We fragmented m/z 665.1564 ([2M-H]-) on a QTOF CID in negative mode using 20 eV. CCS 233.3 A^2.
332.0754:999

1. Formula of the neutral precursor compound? C14H14F3NO5
2. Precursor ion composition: C28H27F6N2O10-
